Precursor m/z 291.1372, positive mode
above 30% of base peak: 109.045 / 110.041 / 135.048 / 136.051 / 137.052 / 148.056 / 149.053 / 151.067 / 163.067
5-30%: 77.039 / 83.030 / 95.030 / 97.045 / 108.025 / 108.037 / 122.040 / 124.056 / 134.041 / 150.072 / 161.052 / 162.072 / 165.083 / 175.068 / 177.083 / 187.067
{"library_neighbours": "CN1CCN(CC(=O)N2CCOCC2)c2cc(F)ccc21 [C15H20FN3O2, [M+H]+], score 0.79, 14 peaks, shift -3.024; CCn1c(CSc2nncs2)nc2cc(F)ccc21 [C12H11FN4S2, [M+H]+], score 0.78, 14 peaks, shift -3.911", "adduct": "[M+H]+", "formula": "C13H15FN6O", "precursor_ion": "C13H16FN6O+", "fragments": "151.067 C8H8FN2+, 149.053 C8H6FN2+, 137.052 C7H6FN2+", "diagnostic_ions": "109.045 = fluorobenzyl", "smiles": "CN1CCCN(C(=O)Cn2cnnn2)c2ccc(F)cc21", "instrument": "Bruker timsTOF Pro 2", "collision_energy": "60 eV", "ccs": "160.4"}
